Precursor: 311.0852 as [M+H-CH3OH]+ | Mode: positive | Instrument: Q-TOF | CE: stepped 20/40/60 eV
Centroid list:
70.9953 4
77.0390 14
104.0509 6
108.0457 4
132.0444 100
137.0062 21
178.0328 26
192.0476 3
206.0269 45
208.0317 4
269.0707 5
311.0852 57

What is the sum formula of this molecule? C18H18N2O3S
Main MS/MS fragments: 206.0269 C10H8NO2S+, 178.0328 C9H8NOS+, 132.0444 C8H6NO+
Are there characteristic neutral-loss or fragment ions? 77.0390 = phenyl
List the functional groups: amide; methoxy; benzene ring; furan; thiazole
Structure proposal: COCc1ccccc1NC(=O)c1sc(-c2ccc(C)o2)nc1C
